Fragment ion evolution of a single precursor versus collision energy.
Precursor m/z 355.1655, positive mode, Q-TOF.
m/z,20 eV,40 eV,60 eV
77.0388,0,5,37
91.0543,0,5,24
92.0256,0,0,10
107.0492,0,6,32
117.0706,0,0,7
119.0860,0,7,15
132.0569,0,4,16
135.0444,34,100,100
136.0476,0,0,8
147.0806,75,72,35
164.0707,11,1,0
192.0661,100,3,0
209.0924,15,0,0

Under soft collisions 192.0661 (C10H10NO3+) leads; under hard collisions 135.0444 (C8H7O2+) leads.
1. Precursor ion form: [M+H]+
2. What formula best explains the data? C20H22N2O4
3. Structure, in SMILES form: COc1ccccc1C(=O)NCC(=O)NC1CCCc2c(O)cccc21
